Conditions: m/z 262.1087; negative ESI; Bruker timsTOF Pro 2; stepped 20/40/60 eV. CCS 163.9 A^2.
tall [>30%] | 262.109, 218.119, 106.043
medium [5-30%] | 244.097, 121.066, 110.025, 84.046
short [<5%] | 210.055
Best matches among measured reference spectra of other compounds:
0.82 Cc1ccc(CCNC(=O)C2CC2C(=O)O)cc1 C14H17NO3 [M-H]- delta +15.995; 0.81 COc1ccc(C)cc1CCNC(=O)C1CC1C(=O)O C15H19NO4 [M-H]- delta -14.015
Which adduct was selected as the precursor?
[M-H]-
Composition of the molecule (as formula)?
C14H17NO4
Which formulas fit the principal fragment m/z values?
244.097 C14H14NO3-, 218.119 C13H16NO2-, 121.066 C8H9O-, 106.043 C7H6O-, 84.046 C4H6NO-
What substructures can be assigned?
carboxylic acid, amide, methoxy, benzene ring
Best-matching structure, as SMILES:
COc1ccc(CCNC(=O)C2CC2C(=O)O)cc1
Chemical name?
2-{[2-(4-methoxyphenyl)ethyl]carbamoyl}cyclopropane-1-carboxylic acid
